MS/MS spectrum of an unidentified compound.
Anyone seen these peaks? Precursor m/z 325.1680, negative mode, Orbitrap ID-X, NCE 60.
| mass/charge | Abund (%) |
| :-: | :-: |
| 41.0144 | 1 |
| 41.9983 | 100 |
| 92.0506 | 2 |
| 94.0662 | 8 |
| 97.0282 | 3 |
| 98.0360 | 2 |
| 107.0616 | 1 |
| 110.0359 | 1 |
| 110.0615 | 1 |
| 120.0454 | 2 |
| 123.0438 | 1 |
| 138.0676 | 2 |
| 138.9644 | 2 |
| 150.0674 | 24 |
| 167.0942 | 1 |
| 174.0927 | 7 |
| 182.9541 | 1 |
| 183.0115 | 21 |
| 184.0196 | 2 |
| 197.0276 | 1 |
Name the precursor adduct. [M-H]-
If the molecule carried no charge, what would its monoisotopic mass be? 326.1743
Peak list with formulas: 174.0927 C11H12NO-, 150.0674 C7H8N3O-, 97.0282 C3H3N3O-, 94.0662 C6H8N-, 41.9983 CNO-
Deduce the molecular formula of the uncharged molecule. C18H22N4O2
Hydrogen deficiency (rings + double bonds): 10
What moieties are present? amide, benzene ring, piperidine
SMILES: O=C(c1ccc2c(c1)CCCC2)N1CCCCC1c1nc(=O)[nH][nH]1
Record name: 5-[1-(5,6,7,8-tetrahydronaphthalene-2-carbonyl)piperidin-2-yl]-2,3-dihydro-1H-1,2,4-triazol-3-one
